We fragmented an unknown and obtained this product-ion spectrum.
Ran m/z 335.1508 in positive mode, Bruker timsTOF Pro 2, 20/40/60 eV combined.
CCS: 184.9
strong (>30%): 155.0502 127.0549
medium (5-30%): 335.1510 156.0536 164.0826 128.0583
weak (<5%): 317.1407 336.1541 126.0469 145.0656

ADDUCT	[M+H]+
FORMULA	C19H18N4O2
SMILES	Cn1cc(N2CCC(NC(=O)c3ccc4ccccc4c3)C2=O)cn1
